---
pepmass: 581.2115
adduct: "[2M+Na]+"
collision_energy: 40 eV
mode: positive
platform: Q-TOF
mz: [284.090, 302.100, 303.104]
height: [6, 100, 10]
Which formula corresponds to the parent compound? C14H17NO5
Can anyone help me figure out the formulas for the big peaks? 302.100 C14H17NNaO5+, 284.090 C14H15NNaO4+
Q: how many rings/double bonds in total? 7
